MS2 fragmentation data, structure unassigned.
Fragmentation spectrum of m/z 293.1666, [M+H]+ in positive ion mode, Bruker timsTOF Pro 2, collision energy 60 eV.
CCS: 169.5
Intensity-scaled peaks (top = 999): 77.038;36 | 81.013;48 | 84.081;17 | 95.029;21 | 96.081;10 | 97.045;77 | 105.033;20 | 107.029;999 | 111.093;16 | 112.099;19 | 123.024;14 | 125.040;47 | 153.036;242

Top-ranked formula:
C16H21FN2O2
Elucidated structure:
O=C(c1ccc(CO)c(F)c1)N1CCC(N2CCCC2)C1
State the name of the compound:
(4-{[1,3'-bipyrrolidine]-1'-carbonyl}-2-fluorophenyl)methanol
